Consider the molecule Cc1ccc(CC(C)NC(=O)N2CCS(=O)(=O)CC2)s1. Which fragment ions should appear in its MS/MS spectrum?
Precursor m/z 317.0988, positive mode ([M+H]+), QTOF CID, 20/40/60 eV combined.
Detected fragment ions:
MAJOR, over 30%: 111.027,136.043,139.058
MODERATE, 5 to 30%: 162.022,182.064,205.064
MINOR, up to 5%: 70.029,77.039,91.055,97.011,99.027,105.070,106.069,123.027,124.034,133.991,177.103
CCS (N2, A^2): 170.7
